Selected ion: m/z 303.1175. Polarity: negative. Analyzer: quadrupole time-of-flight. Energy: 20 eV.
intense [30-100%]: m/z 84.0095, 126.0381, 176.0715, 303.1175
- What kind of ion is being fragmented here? [M-H]-
- Neutral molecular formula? C16H20N2O2S
- 2D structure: CC(C)c1ncc(C(=O)NC(CO)Cc2ccccc2)s1
- Name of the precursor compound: N-(1-hydroxy-3-phenylpropan-2-yl)-2-(propan-2-yl)-1,3-thiazole-5-carboxamide
